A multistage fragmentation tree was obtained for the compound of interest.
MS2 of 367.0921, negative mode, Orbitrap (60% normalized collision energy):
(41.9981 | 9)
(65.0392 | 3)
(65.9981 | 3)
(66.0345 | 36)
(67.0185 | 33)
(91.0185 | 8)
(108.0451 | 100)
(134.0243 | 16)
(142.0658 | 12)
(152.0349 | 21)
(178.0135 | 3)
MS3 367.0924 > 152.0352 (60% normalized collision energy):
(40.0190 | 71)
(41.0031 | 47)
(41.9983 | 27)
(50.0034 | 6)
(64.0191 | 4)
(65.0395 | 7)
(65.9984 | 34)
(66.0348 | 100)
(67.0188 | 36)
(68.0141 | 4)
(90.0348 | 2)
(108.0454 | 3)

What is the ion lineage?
C19H15N2O6- -(C12H9NO3)-> C7H6NO3-
Question: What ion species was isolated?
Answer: [M+HCOO]-
Question: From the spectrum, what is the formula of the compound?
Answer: C18H14N2O4
Question: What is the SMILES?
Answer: O=C(Nc1cc(O)cc(C(=O)O)c1)Nc1ccc2ccccc2c1
Question: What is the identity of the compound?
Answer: FzM1.8
